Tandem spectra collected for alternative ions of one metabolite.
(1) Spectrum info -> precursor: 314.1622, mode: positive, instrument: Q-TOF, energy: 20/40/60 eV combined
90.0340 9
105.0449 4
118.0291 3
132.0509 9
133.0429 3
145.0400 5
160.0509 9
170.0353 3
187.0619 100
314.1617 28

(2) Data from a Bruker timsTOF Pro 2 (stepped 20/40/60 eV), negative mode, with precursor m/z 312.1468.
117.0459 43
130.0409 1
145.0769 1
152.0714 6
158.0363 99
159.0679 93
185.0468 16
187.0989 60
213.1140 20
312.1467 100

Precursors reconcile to 313.1549 from 314.1622 as [M+H]+; 313.1541 from 312.1468 as [M-H]-.
Formula: C16H19N5O2
Fragments: from the [M+H]+ precursor, 187.0619 C9H7N4O+, 170.0353 C9H4N3O+, 118.0291 C7H4NO+, 105.0449 C6H5N2+, 90.0340 C6H4N+
Smiles: C=C(C)CN(CC)C(=O)C(=O)Nc1ccc(-n2cncn2)cc1
